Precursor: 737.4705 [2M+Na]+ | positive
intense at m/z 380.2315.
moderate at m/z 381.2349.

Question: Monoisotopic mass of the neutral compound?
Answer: 357.2416
Question: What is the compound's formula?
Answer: C21H31N3O2
Question: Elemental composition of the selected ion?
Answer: C42H62N6NaO4+
Question: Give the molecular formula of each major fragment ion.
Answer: 380.2315 C21H31N3NaO2+
Question: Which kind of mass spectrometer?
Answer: Bruker timsTOF Pro 2
Question: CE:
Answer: 40 eV
Question: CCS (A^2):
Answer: 279.3
